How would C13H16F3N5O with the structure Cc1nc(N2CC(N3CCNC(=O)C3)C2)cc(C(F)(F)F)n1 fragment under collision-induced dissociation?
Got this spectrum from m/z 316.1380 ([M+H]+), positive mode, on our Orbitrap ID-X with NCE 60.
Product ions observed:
56.0492:15[C3H6N+] 58.0648:4[C3H8N+] 82.0647:5[C5H8N+] 85.0756:39[C4H9N2+] 95.0098:5 97.0756:3[C5H9N2+] 99.0348:3 111.0913:9[C6H11N2+] 113.0706:5[C5H9N2O+] 122.0208:12 129.0255:6[C5H3F2N2+] 149.0319:41[C5H4F3N2+] 161.0319:7[C6H4F3N2+] 188.0629:14 190.0586:100[C7H7F3N3+] 216.0747:5[C9H9F3N3+]
